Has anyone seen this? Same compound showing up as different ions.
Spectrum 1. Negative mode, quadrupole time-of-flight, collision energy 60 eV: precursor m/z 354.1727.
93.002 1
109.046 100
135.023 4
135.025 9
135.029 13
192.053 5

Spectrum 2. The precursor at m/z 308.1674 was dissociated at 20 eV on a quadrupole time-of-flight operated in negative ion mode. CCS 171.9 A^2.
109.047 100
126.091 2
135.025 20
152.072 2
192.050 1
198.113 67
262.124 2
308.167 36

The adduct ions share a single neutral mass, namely 309.1745 from 354.1727 as [M+HCOO]-; 309.1747 from 308.1674 as [M-H]-.
FORMULA: C17H24FNO3
FRAGMENTS: from the [M+HCOO]- precursor, 135.025 C8H4FO-; 109.046 C7H6F-
SMILES: CCOC1CC(O)(CNC(=O)Cc2cccc(F)c2)C1(C)C
